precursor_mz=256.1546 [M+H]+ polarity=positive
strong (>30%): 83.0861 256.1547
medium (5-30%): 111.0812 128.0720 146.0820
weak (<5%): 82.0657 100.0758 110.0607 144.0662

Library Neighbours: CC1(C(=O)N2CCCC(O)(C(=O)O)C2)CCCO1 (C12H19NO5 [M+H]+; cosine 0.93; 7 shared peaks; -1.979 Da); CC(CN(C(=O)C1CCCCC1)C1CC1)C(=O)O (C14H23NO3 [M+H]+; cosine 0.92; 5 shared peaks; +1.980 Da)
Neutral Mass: 255.1471
Formula: C13H21NO4
Precursor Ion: C13H22NO4+
Fragments: 146.0820 C6H12NO3+, 128.0720 C6H10NO2+, 83.0861 C6H11+
Groups: carboxylic acid; amide; alcohol; piperidine
Smiles: CC1(C(=O)N2CCC(O)(C(=O)O)CC2)CCCC1
Instrument: Bruker timsTOF Pro 2
Collision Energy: 20/40/60 eV combined
Ccs: 157.4
